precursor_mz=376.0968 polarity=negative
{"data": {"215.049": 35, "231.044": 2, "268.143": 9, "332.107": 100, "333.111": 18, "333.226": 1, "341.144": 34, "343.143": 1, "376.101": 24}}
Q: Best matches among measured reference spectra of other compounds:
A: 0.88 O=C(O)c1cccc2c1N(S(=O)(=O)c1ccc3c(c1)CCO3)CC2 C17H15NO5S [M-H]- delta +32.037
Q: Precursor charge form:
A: [M-H]-
Q: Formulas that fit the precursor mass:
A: C17H19N3O5S (-1.2 ppm), C12H19F4N3O4S (+2.2 ppm), C10H25ClN5O4PS (-3.3 ppm), C17H22ClF2NO2S (+3.4 ppm), C17H19ClF3NO3 (+9.3 ppm); 125 CHNOPSFCl formulas within 10 ppm
Q: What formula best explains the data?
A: C17H19N3O5S
Q: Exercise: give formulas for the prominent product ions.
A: 332.107 C16H18N3O3S-, 215.049 C8H11N2O3S-
Q: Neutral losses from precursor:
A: CO2 (carbon dioxide) to 332.107
Q: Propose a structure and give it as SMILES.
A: C1CC(n2cc(S(=O)(=O)N3CCc4cccc(C(=O)O)c43)cn2)CCO1
Q: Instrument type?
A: Bruker timsTOF Pro 2
Q: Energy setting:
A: 20 eV
Q: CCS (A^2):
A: 191.9
